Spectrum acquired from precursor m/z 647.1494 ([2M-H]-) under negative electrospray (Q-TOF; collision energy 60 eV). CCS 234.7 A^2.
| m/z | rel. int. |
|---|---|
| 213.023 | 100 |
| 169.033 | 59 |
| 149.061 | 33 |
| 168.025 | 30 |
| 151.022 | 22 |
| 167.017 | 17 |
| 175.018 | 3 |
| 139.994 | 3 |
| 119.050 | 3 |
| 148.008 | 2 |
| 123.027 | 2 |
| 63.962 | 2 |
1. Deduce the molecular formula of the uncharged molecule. C14H16N2O5S
2. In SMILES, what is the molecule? CCc1ccc(S(=O)(=O)Nc2cnoc2CC)cc1C(=O)O
